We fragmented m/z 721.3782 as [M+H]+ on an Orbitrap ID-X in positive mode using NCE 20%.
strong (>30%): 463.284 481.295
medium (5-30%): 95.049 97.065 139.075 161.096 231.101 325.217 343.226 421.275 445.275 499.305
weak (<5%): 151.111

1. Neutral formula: C38H56O13
2. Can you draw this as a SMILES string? CC(=O)OC(C)(C)C=CC(=O)C(C)(O)C1C(O)CC2(C)C3CC=C4C(CC(OC5OC(CO)C(O)C(O)C5O)C(=O)C4(C)C)C3(C)C(=O)CC12C
3. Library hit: Arvenin I
